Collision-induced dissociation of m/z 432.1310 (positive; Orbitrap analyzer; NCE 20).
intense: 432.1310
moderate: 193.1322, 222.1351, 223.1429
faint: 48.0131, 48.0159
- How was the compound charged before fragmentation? [M+H]+
- Give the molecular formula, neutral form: C17H20F3N5O3S
- Which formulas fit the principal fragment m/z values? 222.1351 C10H16N5O+, 193.1322 C9H15N5+
- Best-matching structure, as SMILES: CN(C)c1nc(N2CCOCC2)ncc1NS(=O)(=O)c1cccc(C(F)(F)F)c1
